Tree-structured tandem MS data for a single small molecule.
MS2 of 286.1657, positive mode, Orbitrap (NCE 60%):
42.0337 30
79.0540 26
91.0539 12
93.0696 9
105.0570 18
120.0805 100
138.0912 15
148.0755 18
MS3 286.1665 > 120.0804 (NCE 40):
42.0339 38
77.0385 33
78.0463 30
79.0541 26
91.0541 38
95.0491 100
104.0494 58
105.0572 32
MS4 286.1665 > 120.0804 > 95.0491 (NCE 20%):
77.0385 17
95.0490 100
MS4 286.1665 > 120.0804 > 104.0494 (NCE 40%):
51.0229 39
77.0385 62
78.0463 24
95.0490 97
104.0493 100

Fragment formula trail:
C15H20N5O+ -(C7H10N4O)-> C8H10N+ -(CH4)-> C7H6N+
ADDUCT	[M+H]+
FORMULA	C15H19N5O
SMILES	Cc1nnc(NC(=O)c2cccc(N(C)C)c2)n1C1CC1
